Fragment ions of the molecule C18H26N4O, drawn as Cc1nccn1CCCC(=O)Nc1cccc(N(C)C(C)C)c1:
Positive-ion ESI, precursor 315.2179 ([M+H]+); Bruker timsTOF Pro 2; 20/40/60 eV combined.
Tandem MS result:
106.0663;0.11
123.0927;0.04
135.0927;0.04
148.1117;0.07
189.1035;0.06
191.1191;0.05
233.1664;1.00
315.2186;0.15
Collision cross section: 182.9
